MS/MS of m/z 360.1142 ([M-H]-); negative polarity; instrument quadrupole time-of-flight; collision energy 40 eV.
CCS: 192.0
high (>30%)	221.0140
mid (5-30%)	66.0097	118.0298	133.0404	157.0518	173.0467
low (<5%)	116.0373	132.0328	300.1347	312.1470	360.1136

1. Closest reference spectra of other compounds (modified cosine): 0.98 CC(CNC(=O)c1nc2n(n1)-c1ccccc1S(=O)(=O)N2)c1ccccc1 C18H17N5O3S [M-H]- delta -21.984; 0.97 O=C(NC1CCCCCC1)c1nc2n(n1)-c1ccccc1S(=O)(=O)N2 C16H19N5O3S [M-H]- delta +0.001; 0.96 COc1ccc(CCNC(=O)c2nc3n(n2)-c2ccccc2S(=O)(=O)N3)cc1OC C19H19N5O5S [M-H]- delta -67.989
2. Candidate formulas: C16H19N5O3S (+1.7 ppm), C13H23N5O3S2 (-7.6 ppm), C10H24ClN5O5S (+7.8 ppm), C21H19N3OS (-9.4 ppm); 87 CHNOPSFCl formulas within 10 ppm
3. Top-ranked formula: C16H19N5O3S
4. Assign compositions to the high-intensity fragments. 221.0140 C8H5N4O2S-, 173.0467 C8H5N4O-, 157.0518 C8H5N4-, 132.0328 C5H2N5-, 66.0097 C2N3-
5. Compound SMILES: CC1CCC(NC(=O)c2nc3n(n2)-c2ccccc2S(=O)(=O)N3)CC1
